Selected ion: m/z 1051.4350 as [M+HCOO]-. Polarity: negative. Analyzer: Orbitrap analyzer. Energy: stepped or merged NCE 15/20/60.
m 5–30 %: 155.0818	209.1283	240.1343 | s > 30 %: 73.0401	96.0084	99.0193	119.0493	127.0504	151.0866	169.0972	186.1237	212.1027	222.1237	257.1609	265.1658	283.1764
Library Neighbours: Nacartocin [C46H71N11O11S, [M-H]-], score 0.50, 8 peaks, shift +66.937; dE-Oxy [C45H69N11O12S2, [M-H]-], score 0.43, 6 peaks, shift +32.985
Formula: C43H66N12O12S2
Groups: amide, lactam, phenol, primary amine, benzene ring, pyrrolidine
Smiles: CCC(C)C1NC(=O)C(Cc2ccc(O)cc2)NC(=O)C(N)CSSCC(C(=O)N2CCCC2C(=O)NC(CC(C)C)C(=O)NCC(N)=O)NC(=O)C(CC(N)=O)NC(=O)C(CCC(N)=O)NC1=O
Name: oxystin
Reported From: Oxystelma esculentum
